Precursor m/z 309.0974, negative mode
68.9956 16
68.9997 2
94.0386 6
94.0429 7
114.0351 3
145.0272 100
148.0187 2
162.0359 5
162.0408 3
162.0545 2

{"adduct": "[M-H]-", "candidate_formulas": "C14H13F3N4O (+1.7 ppm), C11H15ClN8O (-3.4 ppm), C16H22O2S2 (-4.7 ppm), C13H17F3O5 (+6.0 ppm), C7H18F3N4O4P (+9.4 ppm); 49 CHNOPSFCl formulas within 10 ppm", "formula": "C14H13F3N4O", "precursor_ion": "C14H12F3N4O-", "groups": "amide; benzene ring; trifluoromethyl", "smiles": "O=C(NCCNc1cnccn1)c1ccccc1C(F)(F)F", "instrument": "Bruker timsTOF Pro 2", "collision_energy": "60 eV", "ccs": "165.3"}
